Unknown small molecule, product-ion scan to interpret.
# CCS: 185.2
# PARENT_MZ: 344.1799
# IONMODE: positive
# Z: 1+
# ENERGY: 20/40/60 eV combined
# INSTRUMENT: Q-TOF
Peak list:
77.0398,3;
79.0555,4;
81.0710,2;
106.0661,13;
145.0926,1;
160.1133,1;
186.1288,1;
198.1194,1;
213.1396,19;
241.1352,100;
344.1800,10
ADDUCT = [M+H]+
FORMULA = C19H25N3OS
SMILES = Cc1ccc(C(=O)N2CCSCC2)cc1NC1CCCC(C#N)C1
